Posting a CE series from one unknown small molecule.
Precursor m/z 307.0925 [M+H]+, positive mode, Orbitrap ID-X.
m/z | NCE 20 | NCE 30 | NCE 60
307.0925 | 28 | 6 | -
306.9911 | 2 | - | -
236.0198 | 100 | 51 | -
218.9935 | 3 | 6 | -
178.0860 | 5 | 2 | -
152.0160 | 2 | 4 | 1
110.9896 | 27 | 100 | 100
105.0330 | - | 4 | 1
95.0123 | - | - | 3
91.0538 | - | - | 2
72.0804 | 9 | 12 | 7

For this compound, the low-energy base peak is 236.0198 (C11H10NOS2+) and the high-energy base peak is 110.9896 (C5H3OS+).
Question: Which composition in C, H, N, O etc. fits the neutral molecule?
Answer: C15H18N2OS2
Question: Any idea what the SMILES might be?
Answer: O=C(NCC(c1ccsc1)N1CCCC1)c1cccs1
